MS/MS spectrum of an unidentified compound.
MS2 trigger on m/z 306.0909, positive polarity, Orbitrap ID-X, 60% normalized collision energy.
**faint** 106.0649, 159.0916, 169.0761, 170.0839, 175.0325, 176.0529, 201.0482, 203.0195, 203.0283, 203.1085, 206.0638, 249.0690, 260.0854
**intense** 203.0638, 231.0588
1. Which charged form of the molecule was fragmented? [M+H]+
2. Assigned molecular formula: C14H15N3O3S
3. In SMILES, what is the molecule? Nc1c(C(=O)NCC(=O)O)sc2nc3c(cc12)CCCC3
